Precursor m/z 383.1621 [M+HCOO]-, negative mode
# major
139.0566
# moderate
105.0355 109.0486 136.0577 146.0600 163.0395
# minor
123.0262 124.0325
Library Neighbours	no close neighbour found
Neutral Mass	338.1642
Candidate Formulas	C13H28ClN4O2P (+0.2 ppm), C17H23FN2O4 (-0.9 ppm), C18H27O4P (-2.4 ppm), C18H19FN6 (-4.8 ppm), C18H21F3N2O (+9.8 ppm); 45 CHNOPSFCl formulas within 10 ppm
Formula	C17H23FN2O4
Precursor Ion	C18H24FN2O6-
Fragments	146.0600 C9H8NO-, 139.0566 C8H8FO-, 136.0577 C8H7FN-, 124.0325 C7H5FO-, 123.0262 C7H4FO-
Smiles	COCc1cc(CNC(=O)CN2CCCCC(O)C2=O)ccc1F
Instrument	Bruker timsTOF Pro 2
Collision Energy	60 eV
Ccs	187.8
